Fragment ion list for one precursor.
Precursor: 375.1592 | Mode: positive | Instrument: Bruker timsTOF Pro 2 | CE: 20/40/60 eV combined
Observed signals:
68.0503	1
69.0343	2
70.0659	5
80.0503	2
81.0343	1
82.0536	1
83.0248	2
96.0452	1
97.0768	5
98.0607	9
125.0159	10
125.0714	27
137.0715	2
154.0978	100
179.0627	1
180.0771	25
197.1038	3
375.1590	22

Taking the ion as [M+H]+, the neutral mass is 375.1592 - 1.0073 = 374.1519 Da.
Mass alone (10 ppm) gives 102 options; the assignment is C19H23ClN4O2, error +2.6 ppm, RDBE 10.
Interpreting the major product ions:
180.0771 C8H10N3O2+, loss of C11H14ClN
154.0978 C7H12N3O+, loss of C12H12ClNO
125.0714 C6H9N2O+, loss of C13H15ClN2O
125.0159 C7H6Cl+, loss of C12H18N4O2; chlorobenzyl
98.0607 C5H8NO+, loss of C14H16ClN3O
Substructures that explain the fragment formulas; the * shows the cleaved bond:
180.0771 *C(=O)N1CCC(c2nc(C)no2)C1
154.0978 *N1CCC(c2nc(C)no2)C1
125.0159 *C(*)c1ccc(Cl)cc1
98.0607 *C(=O)N1CCC(*)C1
Hit: N-[3-(4-chlorophenyl)cyclopentyl]-3-(3-methyl-1,2,4-oxadiazol-5-yl)pyrrolidine-1-carboxamide, C19H23ClN4O2, Cc1noc(C2CCN(C(=O)NC3CCC(c4ccc(Cl)cc4)C3)C2)n1
